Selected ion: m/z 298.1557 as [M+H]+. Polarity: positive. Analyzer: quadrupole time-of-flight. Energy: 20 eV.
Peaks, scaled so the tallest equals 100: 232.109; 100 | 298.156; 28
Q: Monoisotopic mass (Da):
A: 297.1477
Q: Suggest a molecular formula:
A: C17H19N3O2
Q: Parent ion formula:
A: C17H20N3O2+
Q: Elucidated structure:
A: Cc1cccc(NCCN2C(=O)C3C4C=CC(C4)C3C2=O)n1
